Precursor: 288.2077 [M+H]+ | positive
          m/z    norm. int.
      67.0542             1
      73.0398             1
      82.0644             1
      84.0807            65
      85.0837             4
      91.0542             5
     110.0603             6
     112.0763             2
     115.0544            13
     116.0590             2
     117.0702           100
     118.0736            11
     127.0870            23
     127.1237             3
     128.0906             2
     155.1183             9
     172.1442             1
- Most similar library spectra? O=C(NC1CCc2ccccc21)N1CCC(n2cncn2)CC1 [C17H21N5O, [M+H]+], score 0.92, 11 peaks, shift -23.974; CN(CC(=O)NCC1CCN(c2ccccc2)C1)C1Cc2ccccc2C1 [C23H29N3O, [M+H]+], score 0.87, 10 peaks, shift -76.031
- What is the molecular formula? C17H25N3O
- Compound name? N-(2,3-dihydro-1H-inden-1-yl)-3-(dimethylamino)piperidine-1-carboxamide
- Structure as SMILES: CN(C)C1CCCN(C(=O)NC2CCc3ccccc32)C1
- Instrument: Bruker timsTOF Pro 2
- Collision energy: 40 eV
- Collision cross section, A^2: 170.5
